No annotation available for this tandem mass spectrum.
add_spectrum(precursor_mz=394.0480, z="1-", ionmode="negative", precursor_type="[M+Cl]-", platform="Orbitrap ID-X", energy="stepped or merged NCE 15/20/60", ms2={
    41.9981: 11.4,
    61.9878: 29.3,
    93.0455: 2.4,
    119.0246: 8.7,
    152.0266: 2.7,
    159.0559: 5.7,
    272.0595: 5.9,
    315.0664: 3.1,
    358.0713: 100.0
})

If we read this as [M+Cl]-, the neutral should be 394.0480 - 34.9694 = 359.0786 Da.
Note: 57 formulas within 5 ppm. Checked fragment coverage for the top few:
C16H14ClN5O3 +0.2 ppm, 100%
C15H14N5O4P +0.7 ppm, 100%
C11H11F2N7O5 -1.0 ppm, 100%
Equal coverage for C16H14ClN5O3 and C15H14N5O4P in the MS/MS; the formula we report is C16H14ClN5O3 (+0.2 ppm, RDBE 12).
Annotated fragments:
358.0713 C16H13ClN5O3-, loss of hydrogen chloride (ClH)
272.0595 C14H11ClN3O-, loss of C2H3ClN2O2
159.0559 C9H7N2O-, loss of C7H7Cl2N3O2
119.0246 C6H3N2O-, loss of C10H11Cl2N3O2
41.9981 CNO-, loss of C15H14Cl2N4O2; cyanate
Fragment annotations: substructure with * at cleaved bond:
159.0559 *c1ccc(*)c(N2CCNC2=O)c1
119.0246 *c1ccc(C(N)=O)nc1
On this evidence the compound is 5-[4-chloro-3-(2-oxoimidazolidin-1-yl)benzamido]pyridine-2-carboxamide (C16H14ClN5O3), SMILES NC(=O)c1ccc(NC(=O)c2ccc(Cl)c(N3CCNC3=O)c2)cn1.
